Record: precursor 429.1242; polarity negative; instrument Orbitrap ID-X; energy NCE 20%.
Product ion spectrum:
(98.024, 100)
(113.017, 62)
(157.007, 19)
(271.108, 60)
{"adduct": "[M-H]-", "formula": "C20H22N4O5S", "groups": "carboxylic acid; amide; methoxy; benzene ring; indole; thiazole", "name": "EiM08-26631", "smiles": "C(CC(=O)O)C(=O)Nc1nc(C)c(C(=O)NCCc2c[nH]c3ccc(OC)cc23)s1"}
